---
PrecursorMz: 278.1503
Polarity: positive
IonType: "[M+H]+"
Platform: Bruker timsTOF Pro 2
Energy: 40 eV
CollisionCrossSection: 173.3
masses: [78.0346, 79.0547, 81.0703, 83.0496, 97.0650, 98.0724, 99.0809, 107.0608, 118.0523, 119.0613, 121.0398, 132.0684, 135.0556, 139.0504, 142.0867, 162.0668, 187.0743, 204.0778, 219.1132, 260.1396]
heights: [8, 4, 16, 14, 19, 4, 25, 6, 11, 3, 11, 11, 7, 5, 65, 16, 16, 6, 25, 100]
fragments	260.1396 C14H18N3O2+, 219.1132 C12H15N2O2+, 142.0867 C7H12NO2+, 99.0809 C6H11O+, 97.0650 C6H9O+
neutral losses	H2O (water) to 260.1396
formula	C14H19N3O3
rdbe	7
smiles	CNC(=O)c1ccc(C(=O)NC2COCC2(C)C)cn1
name	N5-(4,4-dimethyloxolan-3-yl)-N2-methylpyridine-2,5-dicarboxamide
